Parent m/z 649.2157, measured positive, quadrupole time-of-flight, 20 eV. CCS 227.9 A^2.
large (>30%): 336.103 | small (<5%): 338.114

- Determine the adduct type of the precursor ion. [2M+Na]+
- Assigned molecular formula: C15H17F2NO4
